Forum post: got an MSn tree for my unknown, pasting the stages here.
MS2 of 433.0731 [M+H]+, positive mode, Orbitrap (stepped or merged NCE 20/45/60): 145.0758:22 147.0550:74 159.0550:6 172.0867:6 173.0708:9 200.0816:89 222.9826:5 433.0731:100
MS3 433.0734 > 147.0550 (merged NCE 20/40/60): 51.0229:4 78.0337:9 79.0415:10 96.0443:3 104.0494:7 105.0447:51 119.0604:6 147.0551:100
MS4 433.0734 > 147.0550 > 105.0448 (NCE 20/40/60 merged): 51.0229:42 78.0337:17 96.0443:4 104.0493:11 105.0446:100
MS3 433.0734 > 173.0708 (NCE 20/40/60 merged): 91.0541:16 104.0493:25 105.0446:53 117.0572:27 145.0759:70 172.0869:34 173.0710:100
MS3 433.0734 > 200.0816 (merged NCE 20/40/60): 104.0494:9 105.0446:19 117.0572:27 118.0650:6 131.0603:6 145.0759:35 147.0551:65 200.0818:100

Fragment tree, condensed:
C19H18ClN4O4S+ -(C8H8ClNO3S)-> C11H10N3O+
{"formula": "C19H17ClN4O4S", "smiles": "COc1ccc(Cl)cc1S(=O)(=O)N1CC(n2nc(-c3ccncc3)ccc2=O)C1"}
